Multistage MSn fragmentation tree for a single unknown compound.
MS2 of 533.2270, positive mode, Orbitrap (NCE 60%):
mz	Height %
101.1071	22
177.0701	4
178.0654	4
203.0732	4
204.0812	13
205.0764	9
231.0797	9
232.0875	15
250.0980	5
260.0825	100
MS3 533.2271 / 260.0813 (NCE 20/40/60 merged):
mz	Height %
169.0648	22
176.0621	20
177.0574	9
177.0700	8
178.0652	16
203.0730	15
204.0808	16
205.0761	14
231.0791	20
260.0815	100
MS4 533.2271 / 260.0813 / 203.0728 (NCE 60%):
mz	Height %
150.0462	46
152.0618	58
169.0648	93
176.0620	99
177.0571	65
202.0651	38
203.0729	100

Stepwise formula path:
C29H28F3N6O+, minus C13H18F3N3 gives C16H10N3O+
Adduct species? [M+H]+
What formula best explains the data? C29H27F3N6O
What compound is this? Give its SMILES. Cc1ccc(C(=O)Nc2ccc(CN3CCN(C)CC3)c(C(F)(F)F)c2)cc1C#Cc1cnc2[nH]ncc2c1
